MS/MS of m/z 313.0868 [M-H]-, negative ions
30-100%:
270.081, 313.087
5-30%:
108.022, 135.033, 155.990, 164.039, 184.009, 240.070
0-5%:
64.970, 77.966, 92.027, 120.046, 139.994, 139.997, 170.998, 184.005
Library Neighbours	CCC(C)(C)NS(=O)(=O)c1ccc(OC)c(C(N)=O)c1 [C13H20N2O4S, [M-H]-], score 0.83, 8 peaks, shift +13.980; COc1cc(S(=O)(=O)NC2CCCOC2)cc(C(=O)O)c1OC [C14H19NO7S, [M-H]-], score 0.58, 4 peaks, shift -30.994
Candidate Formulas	C13H18N2O5S (+1.4 ppm), C8H13F3N6O4 (-3.1 ppm), C19H13F3O (+7.1 ppm), C9H14N8O3S (+9.9 ppm); 63 CHNOPSFCl formulas within 10 ppm
Formula	C13H18N2O5S
Fragments	270.081 C12H16NO4S-; 240.070 C11H14NO3S-; 164.039 C5H10NO3S-
Rdbe	6
Groups	amide; methoxy; sulfonamide; benzene ring
Name	2-methoxy-5-{[(oxolan-3-yl)methyl]sulfamoyl}benzamide
Smiles	COc1ccc(S(=O)(=O)NCC2CCOC2)cc1C(N)=O
Instrument	Bruker timsTOF Pro 2
Collision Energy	stepped 20/40/60 eV
Ccs	175.2
